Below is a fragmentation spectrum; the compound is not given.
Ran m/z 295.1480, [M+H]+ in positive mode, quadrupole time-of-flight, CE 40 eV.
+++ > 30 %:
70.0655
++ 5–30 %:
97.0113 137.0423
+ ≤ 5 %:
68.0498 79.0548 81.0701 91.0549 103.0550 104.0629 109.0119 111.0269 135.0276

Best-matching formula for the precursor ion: C15H23N2O2S+. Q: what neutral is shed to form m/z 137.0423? C7H14N2O2. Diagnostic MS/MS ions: 70.0655 = pyrrolinium (proline/pyrrolidine immonium). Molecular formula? C15H22N2O2S. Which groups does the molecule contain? alcohol, urea, pyrrolidine, thiophene. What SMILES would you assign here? O=C(NC1CCC(O)CC1)N1CCCC1c1cccs1.
